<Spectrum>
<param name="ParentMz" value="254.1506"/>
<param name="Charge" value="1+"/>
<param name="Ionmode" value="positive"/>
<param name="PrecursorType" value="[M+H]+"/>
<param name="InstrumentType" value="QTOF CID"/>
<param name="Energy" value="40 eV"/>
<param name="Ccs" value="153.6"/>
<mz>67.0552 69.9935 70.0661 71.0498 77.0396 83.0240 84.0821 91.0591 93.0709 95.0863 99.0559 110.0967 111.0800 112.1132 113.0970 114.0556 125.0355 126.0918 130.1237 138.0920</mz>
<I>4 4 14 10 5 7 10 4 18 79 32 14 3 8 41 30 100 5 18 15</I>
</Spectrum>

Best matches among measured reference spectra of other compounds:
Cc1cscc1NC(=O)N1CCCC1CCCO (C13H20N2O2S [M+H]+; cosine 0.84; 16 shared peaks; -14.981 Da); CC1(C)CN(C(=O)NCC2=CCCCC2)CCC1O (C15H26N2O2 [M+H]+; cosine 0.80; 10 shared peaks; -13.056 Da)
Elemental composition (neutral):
C12H19N3O3
Note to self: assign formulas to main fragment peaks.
125.0355 C5H5N2O2+; 113.0970 C7H13O+; 95.0863 C7H11+
Structure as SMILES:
Cc1cc(NC(=O)N2CCCC2CCCO)no1
